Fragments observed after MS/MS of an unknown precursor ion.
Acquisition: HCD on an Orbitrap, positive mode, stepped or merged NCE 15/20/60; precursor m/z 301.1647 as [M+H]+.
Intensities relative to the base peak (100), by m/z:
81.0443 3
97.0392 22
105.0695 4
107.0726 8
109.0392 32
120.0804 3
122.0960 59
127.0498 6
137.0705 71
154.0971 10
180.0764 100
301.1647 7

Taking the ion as [M+H]+, the neutral mass is 301.1647 - 1.0073 = 300.1574 Da.
Searched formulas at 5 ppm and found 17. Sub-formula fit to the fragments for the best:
C9H17FN10O +1.1 ppm, 67%
C16H20N4O2 -4.0 ppm, 100%
C8H22ClFN8O -5.0 ppm, 34%
Note: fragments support C16H20N4O2 best. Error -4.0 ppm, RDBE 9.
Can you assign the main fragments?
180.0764 C8H10N3O2+, loss of C8H11N
154.0971 C7H12N3O+, loss of C9H9NO
137.0705 C7H9N2O+, loss of C9H12N2O
122.0960 C8H12N+, loss of C8H9N3O2
109.0392 C5H5N2O+, loss of C11H16N2O
107.0726 C7H9N+, loss of C9H12N3O2
97.0392 C4H5N2O+, loss of C12H16N2O
Likely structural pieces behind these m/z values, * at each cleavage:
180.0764 *C(=O)NCCCn1ncccc1=O
154.0971 *NCCCn1ncccc1=O
137.0705 *CCCn1ncccc1=O
122.0960 *Nc1ccc(C)cc1C
Pretty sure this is Cc1ccc(NC(=O)NCCCn2ncccc2=O)c(C)c1 - formula checks out as C16H20N4O2.
